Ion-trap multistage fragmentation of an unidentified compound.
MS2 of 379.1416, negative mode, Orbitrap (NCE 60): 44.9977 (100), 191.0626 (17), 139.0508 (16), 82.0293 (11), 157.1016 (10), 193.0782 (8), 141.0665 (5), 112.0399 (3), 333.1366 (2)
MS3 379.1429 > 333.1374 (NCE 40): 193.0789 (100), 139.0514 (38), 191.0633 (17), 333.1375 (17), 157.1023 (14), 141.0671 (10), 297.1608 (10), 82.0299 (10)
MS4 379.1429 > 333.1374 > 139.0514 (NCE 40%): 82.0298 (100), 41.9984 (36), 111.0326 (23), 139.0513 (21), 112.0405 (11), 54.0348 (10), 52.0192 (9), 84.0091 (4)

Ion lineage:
C19H24ClN2O4- -(CH2O2)-> C18H22ClN2O2- -(C12H15Cl)-> C6H7N2O2-
What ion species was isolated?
[M+HCOO]-
Q: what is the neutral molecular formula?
C18H23ClN2O2
Structural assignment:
O=C1CCC(C(=O)NCC2(c3ccc(Cl)cc3)CCCCC2)N1
